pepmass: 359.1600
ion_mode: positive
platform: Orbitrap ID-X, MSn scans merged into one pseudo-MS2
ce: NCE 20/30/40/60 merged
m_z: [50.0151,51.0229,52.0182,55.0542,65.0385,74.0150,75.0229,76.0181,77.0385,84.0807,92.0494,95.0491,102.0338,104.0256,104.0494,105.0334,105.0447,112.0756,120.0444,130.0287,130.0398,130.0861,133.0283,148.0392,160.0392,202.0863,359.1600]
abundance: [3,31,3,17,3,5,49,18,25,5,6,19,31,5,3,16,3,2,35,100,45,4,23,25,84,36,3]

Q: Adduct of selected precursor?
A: [M+H]+
Q: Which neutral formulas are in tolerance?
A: C19H22N2O5 (-0.4 ppm), C20H18N6O (-4.1 ppm), C18H25F2O3P (+5.0 ppm); 37 CHNOPSFCl formulas within 5 ppm
Q: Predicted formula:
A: C19H22N2O5
Q: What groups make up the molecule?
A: carboxylic acid; amide; imide; benzene ring; pyrrolidine
Q: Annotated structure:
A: CC(C)C(C(=O)N1CCC(C)(C(=O)O)C1)N1C(=O)c2ccccc2C1=O
